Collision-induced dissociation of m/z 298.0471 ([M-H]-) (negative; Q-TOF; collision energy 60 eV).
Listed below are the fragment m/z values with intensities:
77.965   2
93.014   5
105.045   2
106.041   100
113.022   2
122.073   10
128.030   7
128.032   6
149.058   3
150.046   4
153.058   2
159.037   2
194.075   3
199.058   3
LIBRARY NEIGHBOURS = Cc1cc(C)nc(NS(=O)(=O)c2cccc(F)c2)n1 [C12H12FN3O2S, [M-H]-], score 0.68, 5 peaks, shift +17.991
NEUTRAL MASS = 299.0540
CANDIDATE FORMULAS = C12H11F2N3O2S (+1.2 ppm), C7H14F5N3S2 (-1.9 ppm), C13H12F2NO3P (+7.0 ppm), C8H14ClN3O7 (+7.9 ppm), C9H13Cl2F2N5 (+9.3 ppm); 51 CHNOPSFCl formulas within 10 ppm
FORMULA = C12H11F2N3O2S
FRAGMENTS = 106.041 C5H4N3-; 93.014 C6H2F-
SMILES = Fc1cccc(S(=O)(=O)Nc2nc(C)cc(C)n2)c1F
